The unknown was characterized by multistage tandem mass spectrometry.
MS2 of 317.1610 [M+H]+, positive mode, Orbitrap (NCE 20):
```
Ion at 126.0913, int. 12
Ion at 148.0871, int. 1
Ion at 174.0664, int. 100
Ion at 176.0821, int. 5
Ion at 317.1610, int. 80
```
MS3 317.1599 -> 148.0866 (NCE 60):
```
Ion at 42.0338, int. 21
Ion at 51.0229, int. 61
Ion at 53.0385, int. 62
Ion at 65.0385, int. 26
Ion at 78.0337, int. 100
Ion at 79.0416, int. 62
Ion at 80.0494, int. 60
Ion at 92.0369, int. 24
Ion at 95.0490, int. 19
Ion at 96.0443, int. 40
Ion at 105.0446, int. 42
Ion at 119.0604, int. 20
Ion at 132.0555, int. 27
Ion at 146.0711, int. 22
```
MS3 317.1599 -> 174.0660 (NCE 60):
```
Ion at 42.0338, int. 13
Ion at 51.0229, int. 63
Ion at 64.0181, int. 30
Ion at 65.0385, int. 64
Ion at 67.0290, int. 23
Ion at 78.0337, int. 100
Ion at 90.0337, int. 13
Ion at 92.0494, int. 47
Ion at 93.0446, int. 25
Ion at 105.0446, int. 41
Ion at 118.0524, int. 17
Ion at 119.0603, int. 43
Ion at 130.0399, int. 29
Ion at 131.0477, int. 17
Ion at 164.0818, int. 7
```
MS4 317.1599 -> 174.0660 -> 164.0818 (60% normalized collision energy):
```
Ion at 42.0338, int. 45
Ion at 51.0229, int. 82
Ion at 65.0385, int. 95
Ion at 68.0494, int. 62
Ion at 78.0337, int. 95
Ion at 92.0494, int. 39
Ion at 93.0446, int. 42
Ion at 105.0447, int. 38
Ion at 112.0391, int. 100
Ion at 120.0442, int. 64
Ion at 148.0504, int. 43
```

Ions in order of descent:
C16H21N4O3+ -(C8H11NO3)-> C8H10N3+
C16H21N4O3+ -(C7H13NO2)-> C9H8N3O+
Candidate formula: C16H20N4O3
Proposed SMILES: Cc1nn(C)c2ncc(C(=O)N3CCCC(CC(=O)O)C3)cc12
Library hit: 2-(1-{1,3-dimethyl-1H-pyrazolo[3,4-b]pyridine-5-carbonyl}piperidin-3-yl)acetic acid
